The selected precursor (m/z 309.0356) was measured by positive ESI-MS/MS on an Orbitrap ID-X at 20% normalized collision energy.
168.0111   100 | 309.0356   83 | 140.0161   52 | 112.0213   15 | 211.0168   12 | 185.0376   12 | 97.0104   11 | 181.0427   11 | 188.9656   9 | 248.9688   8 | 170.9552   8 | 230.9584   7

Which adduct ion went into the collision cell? [M+H]+
Exact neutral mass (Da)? 308.0289
Which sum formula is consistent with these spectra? C13H12N2O3S2
Precursor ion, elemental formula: C13H13N2O3S2+
What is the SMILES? CC(=NNC(=O)Cc1cccs1)c1ccc(C(=O)O)s1
Which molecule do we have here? 5-[N-(2-thienylacetyl)ethanehydrazonoyl]-2-thiophenecarboxylic acid
